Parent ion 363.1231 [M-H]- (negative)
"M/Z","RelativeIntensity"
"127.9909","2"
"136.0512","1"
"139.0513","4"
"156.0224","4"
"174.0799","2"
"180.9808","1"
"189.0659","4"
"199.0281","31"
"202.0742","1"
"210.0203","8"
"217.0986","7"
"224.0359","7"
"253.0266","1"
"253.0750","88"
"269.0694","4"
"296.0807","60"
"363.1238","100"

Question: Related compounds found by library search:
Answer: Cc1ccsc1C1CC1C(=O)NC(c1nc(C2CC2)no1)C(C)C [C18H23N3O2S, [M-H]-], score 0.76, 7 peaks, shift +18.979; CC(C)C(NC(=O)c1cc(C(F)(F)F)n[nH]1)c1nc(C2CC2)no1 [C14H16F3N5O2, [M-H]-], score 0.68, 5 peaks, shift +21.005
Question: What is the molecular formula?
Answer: C17H21ClN4O3
Question: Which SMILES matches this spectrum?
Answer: CCOc1ncc(C(=O)NC(c2nc(C3CC3)no2)C(C)C)cc1Cl
Question: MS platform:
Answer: Bruker timsTOF Pro 2
Question: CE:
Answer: 20 eV
Question: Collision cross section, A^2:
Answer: 196.9
